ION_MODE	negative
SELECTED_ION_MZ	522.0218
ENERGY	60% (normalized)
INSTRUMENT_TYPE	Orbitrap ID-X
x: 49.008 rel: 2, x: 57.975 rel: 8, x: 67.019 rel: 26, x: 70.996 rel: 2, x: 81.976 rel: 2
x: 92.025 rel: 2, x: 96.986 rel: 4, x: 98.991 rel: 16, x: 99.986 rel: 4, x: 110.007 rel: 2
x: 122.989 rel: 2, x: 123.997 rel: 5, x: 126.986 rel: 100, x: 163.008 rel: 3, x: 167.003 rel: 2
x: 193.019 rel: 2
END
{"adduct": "[M-H]-", "formula": "C19H17N5O7S3", "smiles": "CON=C(C(=O)NC1C(=O)N2C(C(=O)O)=C(CSC(=O)c3ccco3)CSC12)c1csc(N)n1", "name": "Ceftiofur"}
